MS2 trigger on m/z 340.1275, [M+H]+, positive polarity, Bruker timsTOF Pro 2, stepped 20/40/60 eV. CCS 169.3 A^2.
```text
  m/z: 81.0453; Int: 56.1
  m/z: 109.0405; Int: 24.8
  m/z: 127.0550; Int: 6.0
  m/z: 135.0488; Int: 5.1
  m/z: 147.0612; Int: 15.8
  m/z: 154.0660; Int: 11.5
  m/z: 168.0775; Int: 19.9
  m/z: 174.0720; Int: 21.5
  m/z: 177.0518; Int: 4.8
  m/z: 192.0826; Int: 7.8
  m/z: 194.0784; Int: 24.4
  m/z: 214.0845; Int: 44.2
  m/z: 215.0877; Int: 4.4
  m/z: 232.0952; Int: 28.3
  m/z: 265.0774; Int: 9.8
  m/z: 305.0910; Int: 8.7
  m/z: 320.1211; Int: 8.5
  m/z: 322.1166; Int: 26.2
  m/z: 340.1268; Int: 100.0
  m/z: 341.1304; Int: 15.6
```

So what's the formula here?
C16H16F3N3O2
Key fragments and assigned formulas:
322.1166 C16H15F3N3O+; 232.0952 C11H13F3NO+; 214.0845 C11H11F3N+
Connectivity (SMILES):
O=C(Cc1ccn[nH]1)N1CC(O)CC1c1ccccc1C(F)(F)F
